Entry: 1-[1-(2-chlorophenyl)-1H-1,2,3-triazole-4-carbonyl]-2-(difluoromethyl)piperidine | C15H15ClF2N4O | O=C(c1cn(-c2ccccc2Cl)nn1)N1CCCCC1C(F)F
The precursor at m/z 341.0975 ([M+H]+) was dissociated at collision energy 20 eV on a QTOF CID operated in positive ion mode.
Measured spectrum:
high [>30%]: 180.0217 313.0917
mid [5-30%]: 116.0875 [C6H11FN+] 134.0779 [C6H10F2N+] 162.0729 [C7H10F2NO+] 178.0060 198.0123 285.0964 293.0852 341.0966 [C15H16ClF2N4O+]
low [<5%]: 250.0797 273.0793
